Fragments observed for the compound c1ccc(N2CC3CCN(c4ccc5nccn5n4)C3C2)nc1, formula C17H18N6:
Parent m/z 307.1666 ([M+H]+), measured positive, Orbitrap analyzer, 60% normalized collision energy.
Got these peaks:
strong (>30%): 67.0541 107.0602 120.0554 145.0758 147.0664 173.1073 213.1135
medium (5-30%): 79.0541 94.0649 95.0602 96.0442 119.0477 119.0602 134.0586 135.0663 159.0915 161.0820 169.0758 185.0820 307.1666
